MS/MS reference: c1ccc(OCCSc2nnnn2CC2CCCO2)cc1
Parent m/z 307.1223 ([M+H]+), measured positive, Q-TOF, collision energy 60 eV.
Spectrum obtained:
Ion m/z;Relative
65.039;3
67.054;4
71.050;9
77.039;100
78.047;2
86.006;5
91.055;37
93.071;8
97.011;26
103.055;17
121.066;6
125.007;8
CCS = 169.1
